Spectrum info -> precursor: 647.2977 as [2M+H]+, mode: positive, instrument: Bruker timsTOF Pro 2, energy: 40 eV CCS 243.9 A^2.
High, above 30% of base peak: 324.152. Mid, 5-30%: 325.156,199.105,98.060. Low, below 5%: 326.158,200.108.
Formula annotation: C16H19F2N3O2. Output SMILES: c1ccc(F)c(N2CCN(C(=O)C3CCCC(=O)N3)CC2)c1F.
